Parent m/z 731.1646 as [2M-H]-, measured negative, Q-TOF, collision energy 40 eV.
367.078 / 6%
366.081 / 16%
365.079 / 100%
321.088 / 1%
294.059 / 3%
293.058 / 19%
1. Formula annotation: C14H17F3N2O4S
2. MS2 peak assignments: 293.058 C11H12F3N2O2S-
3. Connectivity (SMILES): O=C(O)CCN1CCN(S(=O)(=O)c2cccc(C(F)(F)F)c2)CC1
